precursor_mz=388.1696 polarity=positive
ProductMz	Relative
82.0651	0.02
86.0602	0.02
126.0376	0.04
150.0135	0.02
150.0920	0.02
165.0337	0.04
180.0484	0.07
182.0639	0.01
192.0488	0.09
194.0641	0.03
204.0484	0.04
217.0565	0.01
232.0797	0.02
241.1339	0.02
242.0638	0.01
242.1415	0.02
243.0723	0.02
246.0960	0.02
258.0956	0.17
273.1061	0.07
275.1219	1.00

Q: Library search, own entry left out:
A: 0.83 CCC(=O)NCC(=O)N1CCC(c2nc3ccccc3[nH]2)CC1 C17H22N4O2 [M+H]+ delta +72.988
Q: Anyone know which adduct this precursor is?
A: [M+H]+
Q: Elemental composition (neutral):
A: C20H25N3O3S
Q: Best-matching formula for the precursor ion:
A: C20H26N3O3S+
Q: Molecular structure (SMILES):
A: COc1ccccc1-c1csc(C2CCN(C(=O)C(C)NC(C)=O)CC2)n1
Q: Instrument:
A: Bruker timsTOF Pro 2
Q: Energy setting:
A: 40 eV
Q: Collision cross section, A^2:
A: 186.6
